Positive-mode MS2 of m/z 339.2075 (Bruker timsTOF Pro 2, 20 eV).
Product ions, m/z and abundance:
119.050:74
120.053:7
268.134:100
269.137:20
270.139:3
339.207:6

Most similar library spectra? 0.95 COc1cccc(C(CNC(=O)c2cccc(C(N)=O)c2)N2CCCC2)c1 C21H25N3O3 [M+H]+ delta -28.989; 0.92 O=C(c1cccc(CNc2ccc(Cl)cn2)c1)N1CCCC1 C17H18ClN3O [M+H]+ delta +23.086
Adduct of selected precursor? [M+H]+
What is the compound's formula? C21H26N2O2
Annotation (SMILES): COc1ccc(C(CNC(=O)c2ccccc2C)N2CCCC2)cc1
